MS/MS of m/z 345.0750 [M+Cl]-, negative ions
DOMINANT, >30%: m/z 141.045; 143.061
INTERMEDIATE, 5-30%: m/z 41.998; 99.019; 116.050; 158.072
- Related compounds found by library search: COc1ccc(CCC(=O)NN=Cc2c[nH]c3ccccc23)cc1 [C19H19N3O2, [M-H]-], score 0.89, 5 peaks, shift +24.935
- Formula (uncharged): C16H14N4O3
- Interpreted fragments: 158.072 C9H8N3-; 143.061 C9H7N2-; 141.045 C9H5N2-; 99.019 C3H3N2O2-; 41.998 CNO-
- Are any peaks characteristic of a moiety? 41.998 = cyanate
- Which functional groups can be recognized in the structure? amide; benzene ring; indole; furan
- Elucidated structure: O=C(CNC(=O)c1ccco1)NN=Cc1c[nH]c2ccccc12
- MS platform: Orbitrap ID-X
- Collision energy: 60% (normalized)
